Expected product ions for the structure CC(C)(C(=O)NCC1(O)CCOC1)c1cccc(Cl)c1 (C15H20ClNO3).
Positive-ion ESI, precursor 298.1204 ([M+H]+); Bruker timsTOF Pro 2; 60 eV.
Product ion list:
83.049 7 C5H7O+
89.039 7
90.046 2
99.000 3
125.016 100 C7H6Cl+
153.047 5 C9H10Cl+
